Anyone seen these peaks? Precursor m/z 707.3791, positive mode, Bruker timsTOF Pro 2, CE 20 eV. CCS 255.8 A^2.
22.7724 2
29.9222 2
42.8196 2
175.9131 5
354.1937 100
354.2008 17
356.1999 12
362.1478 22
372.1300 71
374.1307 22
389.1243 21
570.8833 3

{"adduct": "[2M+H]+", "neutral_mass": "353.1852", "formula": "C19H23N5O2"}
